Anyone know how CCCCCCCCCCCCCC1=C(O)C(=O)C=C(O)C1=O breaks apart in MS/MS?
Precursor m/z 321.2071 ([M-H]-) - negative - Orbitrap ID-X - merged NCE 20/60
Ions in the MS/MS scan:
96.022 (131, C5H4O2-), 111.009 (20, C5H3O3-), 123.009 (53, C6H3O3-), 124.016 (229, C6H4O3-), 152.011 (196, C7H4O4-), 165.019 (32, C8H5O4-), 166.027 (56, C8H6O4-), 293.212 (92, C18H29O3-), 321.207 (999, C19H29O4-)
